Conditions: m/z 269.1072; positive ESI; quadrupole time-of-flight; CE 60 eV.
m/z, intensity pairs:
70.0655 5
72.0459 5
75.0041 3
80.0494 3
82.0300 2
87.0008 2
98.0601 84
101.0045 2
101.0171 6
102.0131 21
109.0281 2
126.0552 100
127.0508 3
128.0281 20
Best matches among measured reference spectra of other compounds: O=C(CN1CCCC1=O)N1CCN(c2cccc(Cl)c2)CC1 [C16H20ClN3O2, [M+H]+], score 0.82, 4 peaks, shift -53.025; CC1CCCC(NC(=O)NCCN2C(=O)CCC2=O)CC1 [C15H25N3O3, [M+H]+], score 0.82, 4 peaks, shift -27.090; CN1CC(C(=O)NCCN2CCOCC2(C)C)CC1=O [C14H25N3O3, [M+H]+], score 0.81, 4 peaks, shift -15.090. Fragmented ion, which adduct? [M+H]+. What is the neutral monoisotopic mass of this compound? 268.0994. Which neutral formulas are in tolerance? C9H10F2N8 (+1.0 ppm), C11H16N4O2S (+2.0 ppm), C6H17ClN8S (+5.2 ppm), C8H15ClF2N6 (-5.8 ppm); 21 CHNOPSFCl formulas within 10 ppm. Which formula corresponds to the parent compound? C11H16N4O2S. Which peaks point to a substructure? 70.0655 = pyrrolinium (proline/pyrrolidine immonium). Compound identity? 1-(2-{[4-(propan-2-yl)-4H-1,2,4-triazol-3-yl]sulfanyl}ethyl)pyrrolidine-2,5-dione. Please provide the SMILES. CC(C)n1cnnc1SCCN1C(=O)CCC1=O.
